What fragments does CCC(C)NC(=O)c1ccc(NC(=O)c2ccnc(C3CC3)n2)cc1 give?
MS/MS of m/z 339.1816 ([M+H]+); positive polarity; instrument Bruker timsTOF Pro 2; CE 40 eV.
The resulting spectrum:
intense, over 30%:
119.061,266.093
moderate, 5 to 30%:
121.076,146.024,163.051,222.103,265.109,283.119
Collision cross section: 195.3
